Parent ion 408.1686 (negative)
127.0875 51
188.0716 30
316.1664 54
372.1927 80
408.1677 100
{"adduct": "[M+Cl]-", "candidate_formulas": "C20H27N3O4 (-2.6 ppm), C12H29ClFN7O3 (-3.3 ppm), C16H23N9O2 (+4.6 ppm); 24 CHNOPSFCl formulas within 5 ppm", "formula": "C20H27N3O4", "fragments": "372.1927 C20H26N3O4-; 316.1664 C17H22N3O3-; 188.0716 C11H10NO2-; 127.0875 C6H11N2O-", "smiles": "CCC(=O)N1CCCCC1C(=O)NC1CC(=O)N(c2cccc(OC)c2)C1", "instrument": "Orbitrap ID-X, MSn scans merged into one pseudo-MS2", "collision_energy": "stepped or merged NCE 15/20/40/60"}
